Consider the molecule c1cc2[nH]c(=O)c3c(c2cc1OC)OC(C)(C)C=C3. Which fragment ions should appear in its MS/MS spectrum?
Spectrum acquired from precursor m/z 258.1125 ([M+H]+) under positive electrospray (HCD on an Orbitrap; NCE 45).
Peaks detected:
[
- 81.070   12
- 176.071   11
- 188.071   32
- 197.084   29
- 204.066   80
- 216.066   100
- 216.102   23
- 225.079   12
- 228.066   17
- 240.102   41
- 243.089   26
- 258.112   49
]
